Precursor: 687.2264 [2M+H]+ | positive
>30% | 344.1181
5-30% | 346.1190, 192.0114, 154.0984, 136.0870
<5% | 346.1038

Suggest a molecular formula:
C16H17N5O2S
Major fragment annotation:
192.0114 C9H6NO2S+; 136.0870 C7H10N3+
Write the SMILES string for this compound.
Cc1nnc2n1CC(NC(=O)c1ccc3c(c1)NC(=O)CS3)CC2
MS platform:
Bruker timsTOF Pro 2
Which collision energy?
60 eV
Collision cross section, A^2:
235.3
